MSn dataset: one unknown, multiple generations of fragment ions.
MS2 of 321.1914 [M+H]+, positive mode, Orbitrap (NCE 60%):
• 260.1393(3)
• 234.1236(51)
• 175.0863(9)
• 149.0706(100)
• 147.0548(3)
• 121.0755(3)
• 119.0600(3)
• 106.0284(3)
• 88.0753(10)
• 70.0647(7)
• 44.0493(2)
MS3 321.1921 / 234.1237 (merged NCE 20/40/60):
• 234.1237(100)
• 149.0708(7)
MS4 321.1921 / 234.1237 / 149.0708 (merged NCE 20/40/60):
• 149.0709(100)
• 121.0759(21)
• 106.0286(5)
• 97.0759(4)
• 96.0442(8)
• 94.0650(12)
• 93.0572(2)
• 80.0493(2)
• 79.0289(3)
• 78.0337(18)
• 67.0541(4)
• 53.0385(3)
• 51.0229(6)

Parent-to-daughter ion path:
C16H25N4O3+, minus C4H9NO gives C12H16N3O2+, minus C4H7NO gives C8H9N2O+
{"formula": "C16H24N4O3", "smiles": "O=C(c1ccc(N2CCN(CCO)CC2)nc1)N1CCOCC1"}
